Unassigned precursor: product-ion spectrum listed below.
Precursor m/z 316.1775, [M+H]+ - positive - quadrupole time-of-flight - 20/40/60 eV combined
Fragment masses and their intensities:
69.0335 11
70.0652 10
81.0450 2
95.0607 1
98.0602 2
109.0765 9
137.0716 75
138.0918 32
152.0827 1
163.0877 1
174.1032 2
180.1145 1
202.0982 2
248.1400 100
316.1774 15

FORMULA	C16H21N5O2
SMILES	O=C(CCCn1cccn1)N1CCCC1c1noc(C2CC2)n1
